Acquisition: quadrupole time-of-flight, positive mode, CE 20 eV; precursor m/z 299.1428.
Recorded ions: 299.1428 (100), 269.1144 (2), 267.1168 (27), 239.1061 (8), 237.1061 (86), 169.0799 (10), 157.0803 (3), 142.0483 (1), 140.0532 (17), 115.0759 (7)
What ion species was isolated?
[M+H]+
Formula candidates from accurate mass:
C14H22N2O3S (+1.4 ppm), C11H23FN2O4S (-2.5 ppm), C13H25Cl2FN2 (-7.9 ppm); 32 CHNOPSFCl formulas within 10 ppm
Which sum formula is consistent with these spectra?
C14H22N2O3S
Fragmentation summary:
267.1168 C13H19N2O2S+; 237.1061 C12H17N2OS+; 169.0799 C8H13N2S+; 157.0803 C7H13N2S+; 140.0532 C7H10NS+; 115.0759 C6H11O2+
Please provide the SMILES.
COC1(C(=O)NCCc2sc(C)nc2C)CCOCC1
